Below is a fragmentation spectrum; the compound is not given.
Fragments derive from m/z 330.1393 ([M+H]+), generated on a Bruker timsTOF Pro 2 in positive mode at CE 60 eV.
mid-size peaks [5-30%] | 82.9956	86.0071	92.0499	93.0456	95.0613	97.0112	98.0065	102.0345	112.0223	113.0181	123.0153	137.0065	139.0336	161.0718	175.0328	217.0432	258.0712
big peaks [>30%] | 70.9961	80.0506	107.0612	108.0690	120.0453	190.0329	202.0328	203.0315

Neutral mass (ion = [M+H]+): 330.1393 - 1.0073 = 329.1320 Da.
Within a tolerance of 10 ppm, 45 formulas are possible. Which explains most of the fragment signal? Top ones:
C13H20FN5O2S -0.5 ppm, 87%
C14H24N3O2PS -2.0 ppm, 90%
C16H19N5OS +3.0 ppm, 95%
C13H17F2N5O3 +6.3 ppm, 82%
C13H23N5OS2 -7.2 ppm, 82%
Given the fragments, C16H19N5OS is the most plausible formula (+3.0 ppm; RDBE 10).
Taking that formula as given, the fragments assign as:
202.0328 C11H8NOS+, loss of C5H12N4
190.0329 C10H8NOS+, loss of C6H12N4
86.0071 C3H4NS+, loss of C13H16N4O
Record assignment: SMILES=n1nn(CCN)cc1-c1csc(-c2ccccc2OCCC)n1; formula=C16H19N5OS
